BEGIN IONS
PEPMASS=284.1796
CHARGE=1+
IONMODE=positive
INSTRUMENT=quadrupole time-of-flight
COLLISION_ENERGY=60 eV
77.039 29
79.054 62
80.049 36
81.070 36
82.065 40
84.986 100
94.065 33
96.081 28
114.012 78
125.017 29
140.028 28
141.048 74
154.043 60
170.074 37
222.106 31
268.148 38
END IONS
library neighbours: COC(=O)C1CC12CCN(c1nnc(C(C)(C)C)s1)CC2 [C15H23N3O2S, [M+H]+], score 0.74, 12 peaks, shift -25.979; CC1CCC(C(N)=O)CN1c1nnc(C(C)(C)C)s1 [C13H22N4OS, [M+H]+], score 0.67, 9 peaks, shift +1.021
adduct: [M+H]+
formula: C14H25N3OS
fragments: 141.048 C6H9N2S+; 114.012 C3H4N3S+; 84.986 C2HN2S+
smiles: CCOCC1CCN(c2nnc(C(C)(C)C)s2)CC1
